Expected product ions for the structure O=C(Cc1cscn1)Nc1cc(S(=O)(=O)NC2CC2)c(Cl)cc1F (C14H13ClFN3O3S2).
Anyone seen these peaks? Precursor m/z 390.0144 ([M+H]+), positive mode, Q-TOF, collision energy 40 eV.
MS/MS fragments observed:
* 70.996 -> 8
* 98.007 -> 100
* 126.001 -> 37
* 138.038 -> 4
* 169.017 -> 3
* 181.054 -> 4
* 246.975 -> 4
* 248.003 -> 14
* 249.011 -> 3
* 254.076 -> 8
* 265.021 -> 6
* 288.037 -> 8
* 289.044 -> 8
* 330.966 -> 11
* 331.973 -> 7
* 372.005 -> 38
Ion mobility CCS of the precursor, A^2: 189.2
